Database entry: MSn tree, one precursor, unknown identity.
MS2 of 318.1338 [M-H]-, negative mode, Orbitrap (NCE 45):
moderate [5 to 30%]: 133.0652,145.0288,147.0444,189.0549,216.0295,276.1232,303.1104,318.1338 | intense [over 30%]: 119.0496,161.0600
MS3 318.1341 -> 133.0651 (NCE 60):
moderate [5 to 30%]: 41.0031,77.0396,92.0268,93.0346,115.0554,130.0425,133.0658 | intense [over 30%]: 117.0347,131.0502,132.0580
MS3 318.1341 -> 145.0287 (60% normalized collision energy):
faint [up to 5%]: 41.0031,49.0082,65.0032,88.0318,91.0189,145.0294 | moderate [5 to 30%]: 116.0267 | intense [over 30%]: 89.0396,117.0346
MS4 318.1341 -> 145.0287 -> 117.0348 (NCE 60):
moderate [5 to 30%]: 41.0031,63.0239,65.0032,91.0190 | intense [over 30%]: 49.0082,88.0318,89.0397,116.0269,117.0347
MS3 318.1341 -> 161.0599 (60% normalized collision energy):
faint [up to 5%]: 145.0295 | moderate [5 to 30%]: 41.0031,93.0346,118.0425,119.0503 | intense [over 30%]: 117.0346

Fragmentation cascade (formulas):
C17H20NO5- -(C8H11NO4)-> C9H9O-
C17H20NO5- -(C8H15NO3)-> C9H5O2- -(CO)-> C8H5O-
C17H20NO5- -(C7H11NO3)-> C10H9O2-
Q: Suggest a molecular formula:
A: C17H21NO5
Q: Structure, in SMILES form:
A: CCOCCCN1C(=O)C(O)=C(C(C)=O)C1c1ccc(O)cc1
